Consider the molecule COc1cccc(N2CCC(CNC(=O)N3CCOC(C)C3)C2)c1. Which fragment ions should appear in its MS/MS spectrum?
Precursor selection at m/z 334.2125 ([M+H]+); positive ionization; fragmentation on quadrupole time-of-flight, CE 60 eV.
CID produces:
intense (>30%): 136.076	188.108	190.118 | moderate (5-30%): 108.057	134.060	145.089	148.076	160.076	162.092	173.084	174.092	175.099
CCS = 183.0
